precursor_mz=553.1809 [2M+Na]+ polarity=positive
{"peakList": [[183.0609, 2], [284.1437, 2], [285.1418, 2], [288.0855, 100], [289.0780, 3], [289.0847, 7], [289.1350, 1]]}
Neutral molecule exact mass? 265.0950
Elemental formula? C13H15NO5
Instrument: Bruker timsTOF Pro 2
CE: 20/40/60 eV combined
Collision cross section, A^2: 235.7
